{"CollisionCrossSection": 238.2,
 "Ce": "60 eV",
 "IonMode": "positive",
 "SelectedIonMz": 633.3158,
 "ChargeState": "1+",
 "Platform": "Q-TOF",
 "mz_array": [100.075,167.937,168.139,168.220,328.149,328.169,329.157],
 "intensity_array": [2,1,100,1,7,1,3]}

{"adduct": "[2M+Na]+", "formula": "C17H23NO4", "fragments": "328.149 C17H23NNaO4+, 168.139 C10H18NO+", "groups": "carboxylic acid; tertiary amine; benzene ring; morpholine", "smiles": "O=C(O)c1ccccc1OCCN1CCOC2CCCCC21", "name": "2-[2-(octahydro-2H-1,4-benzoxazin-4-yl)ethoxy]benzoic acid"}
